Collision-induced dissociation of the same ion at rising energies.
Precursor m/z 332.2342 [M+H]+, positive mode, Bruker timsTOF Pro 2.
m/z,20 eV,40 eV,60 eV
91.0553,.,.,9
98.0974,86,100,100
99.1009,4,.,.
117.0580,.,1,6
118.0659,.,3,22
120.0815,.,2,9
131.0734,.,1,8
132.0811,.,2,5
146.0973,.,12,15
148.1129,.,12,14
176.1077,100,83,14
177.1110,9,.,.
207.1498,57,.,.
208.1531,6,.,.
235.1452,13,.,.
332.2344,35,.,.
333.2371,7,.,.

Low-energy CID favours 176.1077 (C11H14NO+), whereas high-energy CID favours 98.0974 (C6H12N+).
FORMULA	C19H29N3O2
SMILES	CN(Cc1ccccc1N1CCOCC1)C(=O)C1(C)CCCCN1
